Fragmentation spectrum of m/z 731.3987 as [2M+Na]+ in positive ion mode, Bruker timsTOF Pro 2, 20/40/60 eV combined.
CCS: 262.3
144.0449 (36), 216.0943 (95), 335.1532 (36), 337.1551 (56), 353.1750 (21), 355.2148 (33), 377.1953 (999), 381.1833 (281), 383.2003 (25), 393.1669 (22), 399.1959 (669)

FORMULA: C20H26N4O2
PRECURSOR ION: C40H52N8NaO4+
FRAGMENTS: 377.1953 C20H26N4NaO2+, 144.0449 C9H6NO+
SMILES: c1cccc(CC2C(=O)NCCCN2C(=O)c2ccnn2CC(C)C)c1
